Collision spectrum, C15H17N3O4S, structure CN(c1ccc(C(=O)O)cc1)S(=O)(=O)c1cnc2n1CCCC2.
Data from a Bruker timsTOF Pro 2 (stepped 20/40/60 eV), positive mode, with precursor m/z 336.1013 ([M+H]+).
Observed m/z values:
BIG PEAKS at m/z 122.0842 [C7H10N2+],336.1020 [C15H18N3O4S+].
MID-SIZE PEAKS at m/z 82.0657,134.0604 [C8H8NO+],151.0630 [C8H9NO2+].
SMALL PEAKS at m/z 121.0763 [C7H9N2+],150.0553 [C8H8NO2+],187.0542.
